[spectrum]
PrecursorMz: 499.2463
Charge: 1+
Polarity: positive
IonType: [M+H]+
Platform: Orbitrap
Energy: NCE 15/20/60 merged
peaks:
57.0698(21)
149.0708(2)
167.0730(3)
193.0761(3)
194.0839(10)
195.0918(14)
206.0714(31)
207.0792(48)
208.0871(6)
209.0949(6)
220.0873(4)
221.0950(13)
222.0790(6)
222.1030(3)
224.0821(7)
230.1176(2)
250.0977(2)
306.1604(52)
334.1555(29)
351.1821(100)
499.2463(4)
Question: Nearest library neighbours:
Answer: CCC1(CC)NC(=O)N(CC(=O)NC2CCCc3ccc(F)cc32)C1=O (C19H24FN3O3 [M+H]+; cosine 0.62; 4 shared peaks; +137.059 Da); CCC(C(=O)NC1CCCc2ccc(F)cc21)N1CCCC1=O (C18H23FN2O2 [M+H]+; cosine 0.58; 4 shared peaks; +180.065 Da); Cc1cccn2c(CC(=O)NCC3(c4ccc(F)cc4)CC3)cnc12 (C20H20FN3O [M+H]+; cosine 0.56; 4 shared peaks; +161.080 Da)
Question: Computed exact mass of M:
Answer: 498.2379
Question: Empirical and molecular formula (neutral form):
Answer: C28H30N6O3
Question: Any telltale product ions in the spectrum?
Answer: 57.0698 = butyl cation
Question: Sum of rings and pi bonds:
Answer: 17
Question: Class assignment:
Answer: Organoheterocyclic compounds > Benzodiazepines > 1,4-benzodiazepines
Question: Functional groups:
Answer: lactam; ketone; aniline nitrogen; urea; benzene ring; pyridine
Question: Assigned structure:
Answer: c1cccc2c1N(CC(=O)C(C)(C)C)C(=O)C(NC(=O)Nc1cccc(NC)c1)N=C2c1ccccn1
Question: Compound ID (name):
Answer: Sograzepide
